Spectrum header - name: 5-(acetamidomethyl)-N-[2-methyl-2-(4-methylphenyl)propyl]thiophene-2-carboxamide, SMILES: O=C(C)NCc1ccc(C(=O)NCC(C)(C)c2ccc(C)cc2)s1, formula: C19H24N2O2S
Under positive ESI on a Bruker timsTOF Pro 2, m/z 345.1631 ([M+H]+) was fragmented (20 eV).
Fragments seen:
DOMINANT (above 30% of base peak):
182.028 [C8H8NO2S+]; 274.127 [C16H20NOS+]; 345.164 [C19H25N2O2S+]; 145.102 [C11H13+]; 286.127 [C17H20NOS+]; 128.017 [C5H6NOS+]
INTERMEDIATE (5-30%):
147.118 [C11H15+]; 199.055; 140.017 [C6H6NOS+]; 142.033 [C6H8NOS+]; 133.102 [C10H13+]; 105.071; 125.006 [C6H5OS+]; 154.033 [C7H8NOS+]; 253.101 [C12H17N2O2S+]
MINOR (below 5%):
182.065 [C9H12NOS+]
